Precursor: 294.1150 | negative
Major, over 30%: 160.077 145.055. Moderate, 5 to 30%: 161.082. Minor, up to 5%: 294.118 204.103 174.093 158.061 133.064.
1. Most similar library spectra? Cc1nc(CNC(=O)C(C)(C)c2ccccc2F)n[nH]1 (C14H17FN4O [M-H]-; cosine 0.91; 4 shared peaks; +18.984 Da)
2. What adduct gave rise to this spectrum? [M-H]-
3. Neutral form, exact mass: 295.1220
4. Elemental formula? C15H18FNO4
5. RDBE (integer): 7
6. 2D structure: CC(C)(C(=O)N1CCOC(C(=O)O)C1)c1ccccc1F
7. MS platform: Bruker timsTOF Pro 2
8. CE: 40 eV
9. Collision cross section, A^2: 167.1
